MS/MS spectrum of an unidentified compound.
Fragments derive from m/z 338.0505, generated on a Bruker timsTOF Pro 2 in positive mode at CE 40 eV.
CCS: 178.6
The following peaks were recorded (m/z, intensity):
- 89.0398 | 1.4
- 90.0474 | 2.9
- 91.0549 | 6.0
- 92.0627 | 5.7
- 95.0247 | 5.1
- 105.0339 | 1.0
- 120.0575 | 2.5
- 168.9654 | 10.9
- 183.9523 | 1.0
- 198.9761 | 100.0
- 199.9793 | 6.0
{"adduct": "[M+H]+", "formula": "C14H16BrN3O2", "smiles": "CCn1nccc1C(=O)NCc1cc(Br)cc(OC)c1"}
